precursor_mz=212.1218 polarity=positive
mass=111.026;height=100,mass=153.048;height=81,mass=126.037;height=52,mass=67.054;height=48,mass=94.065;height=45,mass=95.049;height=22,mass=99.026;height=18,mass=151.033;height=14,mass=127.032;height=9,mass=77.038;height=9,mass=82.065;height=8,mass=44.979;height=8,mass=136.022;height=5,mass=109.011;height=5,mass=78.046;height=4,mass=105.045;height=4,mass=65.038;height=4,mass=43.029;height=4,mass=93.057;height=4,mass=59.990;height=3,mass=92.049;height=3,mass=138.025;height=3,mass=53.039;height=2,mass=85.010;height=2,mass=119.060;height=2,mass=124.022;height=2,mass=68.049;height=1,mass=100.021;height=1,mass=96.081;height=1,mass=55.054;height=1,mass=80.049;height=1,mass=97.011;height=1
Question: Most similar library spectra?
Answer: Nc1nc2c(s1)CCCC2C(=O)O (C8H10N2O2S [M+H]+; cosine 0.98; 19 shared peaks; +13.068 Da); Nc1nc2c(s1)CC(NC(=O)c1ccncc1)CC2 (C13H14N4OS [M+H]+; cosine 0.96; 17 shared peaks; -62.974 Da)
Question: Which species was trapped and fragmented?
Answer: [M+H]+
Question: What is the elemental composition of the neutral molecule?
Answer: C10H17N3S
Question: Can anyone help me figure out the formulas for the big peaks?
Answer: 153.048 C7H9N2S+; 151.033 C7H7N2S+; 127.032 C5H7N2S+; 126.037 C6H8NS+; 67.054 C5H7+
Question: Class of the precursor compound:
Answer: Organonitrogen compounds / Amines
Question: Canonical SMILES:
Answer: CCCNC1CCc2nc(N)sc2C1
Question: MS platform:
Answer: Orbitrap ID-X
Question: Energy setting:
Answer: NCE 60%
